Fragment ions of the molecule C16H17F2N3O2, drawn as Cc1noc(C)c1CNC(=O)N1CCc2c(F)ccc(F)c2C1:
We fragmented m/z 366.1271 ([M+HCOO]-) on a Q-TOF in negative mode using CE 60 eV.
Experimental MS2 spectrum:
MAJOR [above 30% of base peak]	113.020 [C6H3F2-] 148.055 [C9H7FN-] 139.036 [C8H5F2-] 93.014 [C6H2F-]
MODERATE [5-30%]	166.048 [C9H6F2N-] 139.030 82.030 [C4H4NO-] 107.063 93.017 191.065 189.047 [C10H6FN2O-] 108.032
CCS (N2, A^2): 184.2
